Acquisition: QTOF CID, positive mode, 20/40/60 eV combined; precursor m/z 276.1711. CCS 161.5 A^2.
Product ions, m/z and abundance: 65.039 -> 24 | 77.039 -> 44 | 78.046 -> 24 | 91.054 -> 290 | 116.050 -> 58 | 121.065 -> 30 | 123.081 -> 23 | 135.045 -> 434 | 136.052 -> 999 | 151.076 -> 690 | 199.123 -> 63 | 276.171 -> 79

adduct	[M+H]+
neutral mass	275.1634
precursor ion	C15H22N3O2+
fragments	199.123 C13H15N2+; 151.076 C9H11O2+; 135.045 C8H7O2+; 116.050 C8H6N+; 91.054 C7H7+; 77.039 C6H5+
diagnostic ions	91.054 = benzyl/tropylium, 77.039 = phenyl
formula	C15H21N3O2
rdbe	7
groups	methoxy, secondary amine, benzene ring, pyrazole
smiles	COc1cccc(CNC(C)Cn2cccn2)c1OC
